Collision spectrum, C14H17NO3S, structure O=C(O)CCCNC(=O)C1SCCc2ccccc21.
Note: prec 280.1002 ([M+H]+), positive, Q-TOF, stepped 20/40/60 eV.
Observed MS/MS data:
86.0611[5] "C4H8NO+";104.0717[3] "C4H10NO2+";115.0551[45] "C9H7+";134.0195[6] "C8H6S+";149.0429[100] "C9H9S+";280.1004[5] "C14H18NO3S+"
CCS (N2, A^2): 158.8
